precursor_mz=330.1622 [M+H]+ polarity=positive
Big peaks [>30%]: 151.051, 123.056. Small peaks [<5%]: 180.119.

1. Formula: C18H20FN3O2
2. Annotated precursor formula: C18H21FN3O2+
3. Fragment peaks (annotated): 151.051 C7H7N2O2+
4. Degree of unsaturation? 10
5. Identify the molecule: N-cyclopentyl-N-(4-fluorophenyl)-2-(3-methyl-6-oxo-1,6-dihydropyridazin-1-yl)acetamide
6. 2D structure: Cc1ccc(=O)n(CC(=O)N(c2ccc(F)cc2)C2CCCC2)n1
7. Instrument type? Bruker timsTOF Pro 2
8. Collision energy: 20 eV
9. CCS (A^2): 175.7
